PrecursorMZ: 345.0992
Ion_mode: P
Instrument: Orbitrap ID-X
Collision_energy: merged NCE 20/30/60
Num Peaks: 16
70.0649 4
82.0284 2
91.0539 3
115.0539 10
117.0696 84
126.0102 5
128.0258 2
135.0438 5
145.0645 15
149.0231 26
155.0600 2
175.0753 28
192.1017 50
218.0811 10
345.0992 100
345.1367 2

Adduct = [M+H]+
Candidate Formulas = C15H21Cl2F3O (-0.7 ppm), C9H18F5N2O4P (-1.5 ppm), C18H17ClN2O3 (-2.5 ppm), C12H20F3N2O2PS (-4.6 ppm), C16H16ClF3N2O (+4.6 ppm); 47 CHNOPSFCl formulas within 5 ppm
Formula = C18H17ClN2O3
Precursor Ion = C18H18ClN2O3+
Fragments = 192.1017 C11H14NO2+; 175.0753 C11H11O2+; 117.0696 C9H9+
Diagnostic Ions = 91.0539 = benzyl/tropylium; 70.0649 = pyrrolinium (proline/pyrrolidine immonium)
Groups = urea, benzene ring, pyrrolidine, aryl chloride
Smiles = O=C(Nc1ccccc1Cl)N1CCC(c2ccc3c(c2)OCO3)C1
